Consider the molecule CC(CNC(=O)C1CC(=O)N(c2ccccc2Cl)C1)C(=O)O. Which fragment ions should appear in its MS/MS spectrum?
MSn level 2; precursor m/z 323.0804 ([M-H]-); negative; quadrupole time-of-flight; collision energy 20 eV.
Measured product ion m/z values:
323.080	100	C15H16ClN2O4-
196.061	90	C9H10NO4-
110.024	71	C5H4NO2-
98.024	58	C4H4NO2-
237.044	48	C11H10ClN2O2-
126.012	18	C6H5ClN-
184.062	13	C8H10NO4-
102.056	5	C4H8NO2-
Ion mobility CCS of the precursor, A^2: 186.5
